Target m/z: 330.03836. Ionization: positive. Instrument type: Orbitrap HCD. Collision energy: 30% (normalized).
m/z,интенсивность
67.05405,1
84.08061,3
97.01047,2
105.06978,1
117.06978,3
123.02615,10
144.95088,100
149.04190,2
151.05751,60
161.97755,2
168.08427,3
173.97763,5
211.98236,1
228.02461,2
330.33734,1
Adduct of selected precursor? [M+H]+
What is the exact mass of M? 329.0311
What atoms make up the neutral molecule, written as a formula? C14H16ClNO2S2
Determine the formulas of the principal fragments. 151.05751 C9H11S+; 144.95088 C5H2ClOS+; 123.02615 C7H7S+
Functional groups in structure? amide, alcohol, thiophene, aryl chloride
Deduced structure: O=C(NCCC(CCO)c1cccs1)c1ccc(Cl)s1
